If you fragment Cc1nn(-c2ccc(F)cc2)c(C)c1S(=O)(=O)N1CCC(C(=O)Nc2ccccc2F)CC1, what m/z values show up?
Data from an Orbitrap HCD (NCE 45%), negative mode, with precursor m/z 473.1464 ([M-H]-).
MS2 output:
>30% | 189.0823, 253.0441, 268.0549
5-30% | 110.0405 [C6H5FN-]
